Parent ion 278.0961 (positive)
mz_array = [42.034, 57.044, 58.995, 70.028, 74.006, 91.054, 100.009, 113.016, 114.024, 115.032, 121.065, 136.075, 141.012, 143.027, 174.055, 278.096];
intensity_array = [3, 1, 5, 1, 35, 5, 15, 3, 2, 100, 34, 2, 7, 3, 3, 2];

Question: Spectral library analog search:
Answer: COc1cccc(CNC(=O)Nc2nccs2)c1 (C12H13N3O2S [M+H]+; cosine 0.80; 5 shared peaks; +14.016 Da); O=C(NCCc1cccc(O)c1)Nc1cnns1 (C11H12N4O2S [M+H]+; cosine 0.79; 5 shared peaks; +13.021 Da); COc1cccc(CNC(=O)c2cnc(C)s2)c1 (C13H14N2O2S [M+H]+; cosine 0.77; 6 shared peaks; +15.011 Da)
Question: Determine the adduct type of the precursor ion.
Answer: [M+H]+
Question: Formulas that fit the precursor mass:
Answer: C11H9F2N7 (+0.3 ppm), C13H15N3O2S (+1.2 ppm), C8H10F3N7O (-3.9 ppm), C11H20NO3PS (-4.8 ppm); 16 CHNOPSFCl formulas within 5 ppm
Question: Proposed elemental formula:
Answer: C13H15N3O2S
Question: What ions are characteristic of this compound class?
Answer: 91.054 = benzyl/tropylium
Question: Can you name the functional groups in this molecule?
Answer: amide, methoxy, benzene ring, thiazole
Question: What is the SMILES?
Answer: c1c(CNC(=O)c2cnc(NC)s2)cccc1OC
Question: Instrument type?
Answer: Orbitrap ID-X
Question: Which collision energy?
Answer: NCE 45
